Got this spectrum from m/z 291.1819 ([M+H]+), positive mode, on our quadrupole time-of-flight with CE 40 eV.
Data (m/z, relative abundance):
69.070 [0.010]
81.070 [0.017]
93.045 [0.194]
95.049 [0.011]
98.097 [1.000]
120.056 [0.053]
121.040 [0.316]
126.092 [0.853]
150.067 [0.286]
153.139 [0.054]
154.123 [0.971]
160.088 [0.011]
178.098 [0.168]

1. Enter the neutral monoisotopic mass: 290.1743
2. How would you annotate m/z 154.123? C9H16NO+
3. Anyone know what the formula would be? C15H22N4O2
4. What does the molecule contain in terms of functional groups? amide; lactam
5. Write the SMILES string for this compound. Cc1cnc(C(=O)NCCCN2CCCCCC2=O)cn1
